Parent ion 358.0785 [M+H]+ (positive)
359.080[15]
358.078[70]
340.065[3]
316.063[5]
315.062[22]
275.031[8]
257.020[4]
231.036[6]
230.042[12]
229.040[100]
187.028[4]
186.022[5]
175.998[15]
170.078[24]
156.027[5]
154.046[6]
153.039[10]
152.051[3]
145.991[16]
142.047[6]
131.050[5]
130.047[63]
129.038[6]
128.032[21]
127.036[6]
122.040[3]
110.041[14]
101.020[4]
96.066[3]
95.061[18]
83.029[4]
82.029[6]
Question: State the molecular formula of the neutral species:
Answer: C13H13F2N5O3S
Question: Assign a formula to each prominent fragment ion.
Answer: 340.065 C13H12F2N5O2S+, 187.028 C5H7N4O2S+, 156.027 C7H4F2NO+, 154.046 C8H6F2N+, 142.047 C7H6F2N+, 130.047 C6H6F2N+, 110.041 C6H5FN+
Question: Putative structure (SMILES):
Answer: O=C(CS(=O)(=O)Cc1nnnn1C1CC1)Nc1ccc(F)cc1F
Question: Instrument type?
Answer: Bruker timsTOF Pro 2
Question: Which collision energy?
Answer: 20/40/60 eV combined
Question: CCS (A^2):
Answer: 173.9
